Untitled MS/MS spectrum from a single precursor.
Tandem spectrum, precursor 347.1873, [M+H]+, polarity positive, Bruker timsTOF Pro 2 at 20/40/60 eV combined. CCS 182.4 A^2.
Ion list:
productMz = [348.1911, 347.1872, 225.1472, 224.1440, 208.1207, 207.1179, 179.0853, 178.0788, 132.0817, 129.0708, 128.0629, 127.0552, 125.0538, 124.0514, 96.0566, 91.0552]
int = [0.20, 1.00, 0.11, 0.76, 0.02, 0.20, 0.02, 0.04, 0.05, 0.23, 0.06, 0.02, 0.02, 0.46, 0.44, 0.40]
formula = C21H22N4O
groups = amide, benzene ring
smiles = O=C(CCc1nnc[nH]1)N1CCc2ccccc2C1Cc1ccccc1
name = 1-(1-benzyl-1,2,3,4-tetrahydroisoquinolin-2-yl)-3-(4H-1,2,4-triazol-3-yl)propan-1-one
